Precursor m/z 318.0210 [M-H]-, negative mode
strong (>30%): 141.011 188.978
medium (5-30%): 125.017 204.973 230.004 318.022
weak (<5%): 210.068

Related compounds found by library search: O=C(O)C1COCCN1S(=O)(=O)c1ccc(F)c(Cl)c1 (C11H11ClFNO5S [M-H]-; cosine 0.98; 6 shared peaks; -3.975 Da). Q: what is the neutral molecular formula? C12H14ClNO5S. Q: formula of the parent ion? C12H13ClNO5S-. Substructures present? carboxylic acid; sulfonamide; benzene ring; morpholine; aryl chloride. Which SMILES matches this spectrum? O=C(O)C1COCCN1S(=O)(=O)c1cc(Cl)ccc1C. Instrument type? Bruker timsTOF Pro 2. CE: 20 eV. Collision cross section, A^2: 165.6.
